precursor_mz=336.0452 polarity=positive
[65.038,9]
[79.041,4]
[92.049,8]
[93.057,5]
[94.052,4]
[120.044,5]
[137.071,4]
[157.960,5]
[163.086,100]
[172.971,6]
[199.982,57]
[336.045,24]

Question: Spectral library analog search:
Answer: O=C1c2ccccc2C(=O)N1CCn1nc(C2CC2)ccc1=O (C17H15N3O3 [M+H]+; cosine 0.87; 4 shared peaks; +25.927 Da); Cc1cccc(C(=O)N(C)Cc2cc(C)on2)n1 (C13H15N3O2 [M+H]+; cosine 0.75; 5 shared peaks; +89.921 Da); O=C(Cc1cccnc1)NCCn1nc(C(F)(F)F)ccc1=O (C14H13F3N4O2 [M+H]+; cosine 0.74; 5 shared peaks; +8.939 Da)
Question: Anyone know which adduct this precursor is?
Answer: [M+H]+
Question: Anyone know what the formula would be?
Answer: C13H14BrN5O
Question: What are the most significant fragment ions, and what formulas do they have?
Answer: 199.982 C6H7BrN3+, 163.086 C9H11N2O+, 120.044 C7H6NO+
Question: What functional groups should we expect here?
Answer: pyrimidine, aryl bromide
Question: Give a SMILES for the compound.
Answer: n1(CCNc2ncc(Br)cn2)cnc(C2CC2)cc1=O
Question: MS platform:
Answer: Orbitrap ID-X, MSn scans merged into one pseudo-MS2
Question: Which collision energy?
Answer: NCE 20/30/40/60 merged
